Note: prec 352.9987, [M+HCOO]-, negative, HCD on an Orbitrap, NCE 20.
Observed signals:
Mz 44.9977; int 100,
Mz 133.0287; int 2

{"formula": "C15H10Cl2O3", "rdbe": "10", "smiles": "O=C1OC(C(O)c2cccc(Cl)c2Cl)c2ccccc21"}
